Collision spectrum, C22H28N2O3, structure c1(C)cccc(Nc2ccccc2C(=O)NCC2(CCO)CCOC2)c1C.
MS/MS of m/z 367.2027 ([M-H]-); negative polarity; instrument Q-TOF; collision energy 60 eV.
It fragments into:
92.051 <0.047> C6H6N-;
118.067 <0.021> C8H8N-;
179.075 <0.034> C13H9N-;
179.087 <0.175> C14H11-;
180.082 <0.300> C13H10N-;
192.081 <0.358> C14H10N-;
193.090 <0.036> C14H11N-;
194.098 <0.341> C14H12N-;
196.113 <1.000> C14H14N-;
221.109 <0.165> C15H13N2-
